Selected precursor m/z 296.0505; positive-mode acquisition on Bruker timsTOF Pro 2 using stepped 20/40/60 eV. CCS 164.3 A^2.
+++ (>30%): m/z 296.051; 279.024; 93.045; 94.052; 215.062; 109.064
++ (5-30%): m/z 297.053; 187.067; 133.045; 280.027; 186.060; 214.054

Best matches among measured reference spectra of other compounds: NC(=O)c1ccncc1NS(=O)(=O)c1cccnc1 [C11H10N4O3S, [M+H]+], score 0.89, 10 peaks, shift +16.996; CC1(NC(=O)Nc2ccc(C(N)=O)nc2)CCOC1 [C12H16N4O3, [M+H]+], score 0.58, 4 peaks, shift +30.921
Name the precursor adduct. [M+H]+
Formula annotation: C12H10FN3O3S
Which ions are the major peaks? 279.024 C12H8FN2O3S+; 94.052 C5H6N2+; 93.045 C5H5N2+
Which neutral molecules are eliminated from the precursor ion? H3N (ammonia) to 279.024
Functional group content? amide, sulfonamide, benzene ring, pyridine, aryl fluoride
Candidate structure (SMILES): NC(=O)c1ccncc1NS(=O)(=O)c1ccc(F)cc1
